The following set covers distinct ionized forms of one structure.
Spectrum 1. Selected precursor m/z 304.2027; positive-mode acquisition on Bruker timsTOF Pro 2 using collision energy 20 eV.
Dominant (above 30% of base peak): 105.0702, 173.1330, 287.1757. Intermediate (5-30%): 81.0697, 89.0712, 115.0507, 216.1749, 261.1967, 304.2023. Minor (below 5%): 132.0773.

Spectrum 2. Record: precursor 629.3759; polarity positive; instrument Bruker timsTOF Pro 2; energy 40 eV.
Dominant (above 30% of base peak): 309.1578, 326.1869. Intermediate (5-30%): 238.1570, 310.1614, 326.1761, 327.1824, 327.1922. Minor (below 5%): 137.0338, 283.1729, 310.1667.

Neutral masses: 303.1954 from 304.2027 as [M+H]+; 303.1933 from 629.3759 as [2M+Na]+.
{"formula": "C17H25N3O2", "fragments": "from the [2M+Na]+ precursor, 309.1578 C17H22N2NaO2+, 238.1570 C15H21NNa+, 137.0338 C6H5N2O2+", "smiles": "Cc1cccc(C2(CNC(C)C(=O)NC(N)=O)CCCC2)c1"}
